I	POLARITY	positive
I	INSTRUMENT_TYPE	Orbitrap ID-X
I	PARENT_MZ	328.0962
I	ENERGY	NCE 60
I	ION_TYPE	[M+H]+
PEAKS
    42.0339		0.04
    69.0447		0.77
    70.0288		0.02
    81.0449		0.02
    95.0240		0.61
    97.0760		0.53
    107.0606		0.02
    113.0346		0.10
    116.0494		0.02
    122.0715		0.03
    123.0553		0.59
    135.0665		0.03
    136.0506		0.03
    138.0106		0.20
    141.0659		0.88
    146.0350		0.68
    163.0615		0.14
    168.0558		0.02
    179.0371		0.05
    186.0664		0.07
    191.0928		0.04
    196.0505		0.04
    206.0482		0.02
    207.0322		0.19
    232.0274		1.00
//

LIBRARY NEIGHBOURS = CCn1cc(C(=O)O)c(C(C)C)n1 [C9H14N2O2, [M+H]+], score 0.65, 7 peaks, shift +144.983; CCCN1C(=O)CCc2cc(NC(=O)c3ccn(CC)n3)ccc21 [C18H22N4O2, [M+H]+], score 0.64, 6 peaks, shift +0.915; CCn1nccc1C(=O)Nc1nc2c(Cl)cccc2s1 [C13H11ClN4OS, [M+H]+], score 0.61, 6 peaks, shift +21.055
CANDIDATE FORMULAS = C16H14ClN5O (+0.7 ppm), C8H18ClN7O3S (+2.7 ppm), C11H22NO6PS (-5.0 ppm); 35 CHNOPSFCl formulas within 5 ppm
FORMULA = C16H14ClN5O
SMILES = CCn1ccc(C(=O)Nc2cnc(-c3cccc(Cl)c3)nc2)n1
